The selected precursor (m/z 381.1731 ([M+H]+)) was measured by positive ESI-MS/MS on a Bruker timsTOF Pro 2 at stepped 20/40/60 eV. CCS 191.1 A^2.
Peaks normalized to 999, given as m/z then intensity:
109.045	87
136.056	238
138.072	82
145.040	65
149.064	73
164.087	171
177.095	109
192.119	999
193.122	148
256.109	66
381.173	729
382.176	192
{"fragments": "192.119 C12H15FN+; 177.095 C11H12FN+; 164.087 C10H11FN+; 136.056 C8H7FN+; 109.045 C7H6F+", "diagnostic_ions": "109.045 = fluorobenzyl", "formula": "C21H21FN4O2", "rdbe": "13", "groups": "amide, aniline nitrogen, benzene ring, piperidine, aryl fluoride", "smiles": "Cc1cc(F)ccc1N1CCCC(NC(=O)c2n[nH]c(=O)c3ccccc23)C1"}
